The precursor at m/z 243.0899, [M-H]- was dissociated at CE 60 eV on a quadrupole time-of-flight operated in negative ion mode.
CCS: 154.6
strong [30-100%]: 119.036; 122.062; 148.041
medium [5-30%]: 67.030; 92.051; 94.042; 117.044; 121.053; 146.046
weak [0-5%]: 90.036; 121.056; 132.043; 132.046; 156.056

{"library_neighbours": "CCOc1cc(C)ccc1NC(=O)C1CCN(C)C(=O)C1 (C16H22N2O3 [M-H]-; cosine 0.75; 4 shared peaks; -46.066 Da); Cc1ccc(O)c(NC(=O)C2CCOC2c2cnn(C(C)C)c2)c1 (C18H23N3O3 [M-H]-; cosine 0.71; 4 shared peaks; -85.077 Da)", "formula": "C12H12N4O2", "rdbe": "9", "smiles": "c1cnc(N)c(C(=O)Nc2ccc(C)cc2O)n1", "name": "3-amino-N-(2-hydroxy-4-methylphenyl)pyrazine-2-carboxamide"}
